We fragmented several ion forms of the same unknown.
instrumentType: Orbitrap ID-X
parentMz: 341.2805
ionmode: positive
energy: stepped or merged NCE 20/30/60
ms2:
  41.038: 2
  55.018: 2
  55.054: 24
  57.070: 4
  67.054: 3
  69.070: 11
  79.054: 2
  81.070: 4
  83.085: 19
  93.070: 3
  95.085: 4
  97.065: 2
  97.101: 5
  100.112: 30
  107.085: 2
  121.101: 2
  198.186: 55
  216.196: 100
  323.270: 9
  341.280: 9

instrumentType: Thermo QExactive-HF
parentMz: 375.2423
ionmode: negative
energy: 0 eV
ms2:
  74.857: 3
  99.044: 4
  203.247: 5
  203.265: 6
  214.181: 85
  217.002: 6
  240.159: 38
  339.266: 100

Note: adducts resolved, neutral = 340.2732 from 341.2805 as [M+H]+; 340.2729 from 375.2423 as [M+Cl]-.
Give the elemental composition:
C19H36N2O3
Which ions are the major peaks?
from the [M+H]+ precursor, 216.196 C12H26NO2+; 198.186 C12H24NO+; 100.112 C6H14N+; 83.085 C6H11+; 55.054 C4H7+
Q: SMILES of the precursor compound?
O=C(O)CCCCCCCCCCCNC(=O)NC1CCCCC1
Name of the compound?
CUDA
